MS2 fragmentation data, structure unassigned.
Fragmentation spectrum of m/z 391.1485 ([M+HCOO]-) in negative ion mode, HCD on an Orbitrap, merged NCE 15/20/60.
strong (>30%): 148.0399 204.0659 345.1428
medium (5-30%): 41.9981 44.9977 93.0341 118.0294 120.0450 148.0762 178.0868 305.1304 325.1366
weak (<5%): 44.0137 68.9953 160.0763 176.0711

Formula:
C16H21F3N2O3
Structure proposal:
CC(C)C(NC(=O)NC1c2ccccc2OCC1CO)C(F)(F)F
